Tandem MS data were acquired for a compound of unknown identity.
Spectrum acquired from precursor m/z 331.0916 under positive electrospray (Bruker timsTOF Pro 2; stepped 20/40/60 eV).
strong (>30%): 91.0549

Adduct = [M+H]+
Neutral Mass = 330.0838
Precursor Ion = C17H16FN2O2S+
Formula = C17H15FN2O2S
Groups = benzene ring; aryl fluoride
Smiles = Cc1ccc(-c2noc(CS(=O)Cc3ccccc3)n2)cc1F
